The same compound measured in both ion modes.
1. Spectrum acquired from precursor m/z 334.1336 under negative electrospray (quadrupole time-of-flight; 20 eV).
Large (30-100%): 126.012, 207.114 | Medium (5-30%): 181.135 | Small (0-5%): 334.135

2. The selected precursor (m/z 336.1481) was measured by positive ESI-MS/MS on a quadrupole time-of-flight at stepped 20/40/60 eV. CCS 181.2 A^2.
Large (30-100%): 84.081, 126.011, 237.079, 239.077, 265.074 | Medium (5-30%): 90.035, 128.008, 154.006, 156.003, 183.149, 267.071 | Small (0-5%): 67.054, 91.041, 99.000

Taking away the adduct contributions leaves 335.1409 from 334.1336 as [M-H]-, 335.1408 from 336.1481 as [M+H]+.
{"formula": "C17H22ClN3O2", "fragments": "from the [M+H]+ precursor, 265.074 C13H14ClN2O2+, 237.079 C12H14ClN2O+, 154.006 C7H5ClNO+, 126.011 C6H5ClN+, 84.081 C5H10N+", "smiles": "O=C(Cc1ccc(Cl)cn1)NC1(C(=O)NCC2CC2)CCCC1"}
